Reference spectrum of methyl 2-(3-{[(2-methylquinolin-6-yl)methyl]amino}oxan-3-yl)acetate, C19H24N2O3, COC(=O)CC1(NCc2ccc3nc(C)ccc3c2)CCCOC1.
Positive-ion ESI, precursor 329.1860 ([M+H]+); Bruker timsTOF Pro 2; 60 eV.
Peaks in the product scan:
156.0813 100
141.0576 19
128.0603 16
154.0656 15
155.0721 11
129.0699 10
115.0549 9
130.0672 7
127.0547 6
144.0812 5
143.0730 3
140.0502 3
171.0922 2
CCS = 183.0
